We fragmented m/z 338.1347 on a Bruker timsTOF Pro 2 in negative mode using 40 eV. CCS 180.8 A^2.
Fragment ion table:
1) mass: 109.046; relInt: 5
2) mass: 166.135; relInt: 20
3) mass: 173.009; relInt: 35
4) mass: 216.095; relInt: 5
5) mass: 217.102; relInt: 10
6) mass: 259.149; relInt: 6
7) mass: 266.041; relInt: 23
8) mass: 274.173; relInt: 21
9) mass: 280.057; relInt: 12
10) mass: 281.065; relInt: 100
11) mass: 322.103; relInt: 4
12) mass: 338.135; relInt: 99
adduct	[M-H]-
formula	C16H22FN3O2S
smiles	Cc1cc(F)cc(S(=O)(=O)Nc2cc(CC(C)(C)C)nn2C)c1
